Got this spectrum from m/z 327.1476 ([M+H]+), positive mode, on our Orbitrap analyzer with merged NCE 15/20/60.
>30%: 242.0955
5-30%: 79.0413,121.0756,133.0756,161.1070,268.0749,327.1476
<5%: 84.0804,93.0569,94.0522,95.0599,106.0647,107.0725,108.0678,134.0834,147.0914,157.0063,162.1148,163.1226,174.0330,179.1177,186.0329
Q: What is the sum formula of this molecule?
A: C14H22N4O3S
Q: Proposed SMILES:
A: CC(C)NC(=O)NS(=O)(=O)c1cnccc1N1CCCCC1
Q: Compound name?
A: 3-({[(isopropylamino)carbonyl]amino}sulfonyl)-4-(1-piperidinyl)pyridine
